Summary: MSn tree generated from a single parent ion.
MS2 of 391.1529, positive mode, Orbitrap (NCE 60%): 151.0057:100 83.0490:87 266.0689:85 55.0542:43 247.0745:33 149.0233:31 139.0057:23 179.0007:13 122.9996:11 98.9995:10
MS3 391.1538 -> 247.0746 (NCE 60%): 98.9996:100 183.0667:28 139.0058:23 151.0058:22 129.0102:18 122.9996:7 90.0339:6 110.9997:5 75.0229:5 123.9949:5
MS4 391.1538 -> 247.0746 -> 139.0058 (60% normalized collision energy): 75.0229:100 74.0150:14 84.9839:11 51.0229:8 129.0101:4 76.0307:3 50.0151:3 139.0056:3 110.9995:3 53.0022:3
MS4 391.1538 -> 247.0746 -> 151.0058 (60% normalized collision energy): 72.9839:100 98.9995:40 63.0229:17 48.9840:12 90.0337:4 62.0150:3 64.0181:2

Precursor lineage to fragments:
C19H24ClN4O3+ -(C7H12O3)-> C12H12ClN4+
Question: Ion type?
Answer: [M+H]+
Question: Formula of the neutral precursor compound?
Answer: C19H23ClN4O3
Question: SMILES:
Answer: CCCc1nc(C(=O)N2CCOCC23CCOC3)nn1-c1ccccc1Cl
